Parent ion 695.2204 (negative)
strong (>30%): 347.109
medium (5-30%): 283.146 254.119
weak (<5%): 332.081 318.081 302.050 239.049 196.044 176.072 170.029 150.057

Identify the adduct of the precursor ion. [2M-H]-
Uncharged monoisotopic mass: 348.1144
MolecularFormula: C17H20N2O4S
Product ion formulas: 318.081 C16H16NO4S-; 302.050 C15H12NO4S-; 254.119 C16H16NO2-; 239.049 C10H11N2O3S-; 170.029 C7H8NO2S-
SMILES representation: CNS(=O)(=O)c1cccc(C(C)NC(=O)c2ccc(C)c(O)c2)c1
MS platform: Bruker timsTOF Pro 2
Which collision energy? 60 eV
CCS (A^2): 251.6
